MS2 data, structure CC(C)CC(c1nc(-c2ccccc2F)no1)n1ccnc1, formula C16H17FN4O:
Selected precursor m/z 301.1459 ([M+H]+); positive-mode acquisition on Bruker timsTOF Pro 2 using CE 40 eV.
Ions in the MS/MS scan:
69.0453/65 [C3H5N2+] 81.0451/5 [C4H5N2+] 83.0296/5 95.0294/8 [C6H4F+] 95.0607/14 [C5H7N2+] 97.0652/4
122.0407/4 135.0357/59 [C7H4FN2+] 136.0562/6 137.0514/21 [C7H6FN2+] 149.0516/28 [C8H6FN2+] 163.0306/100 [C8H4FN2O+]
163.0670/3 [C9H8FN2+] 176.0842/3 [C9H10N3O+] 191.0621/3 [C10H8FN2O+] 191.0979/6 [C11H12FN2+]
CCS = 176.2
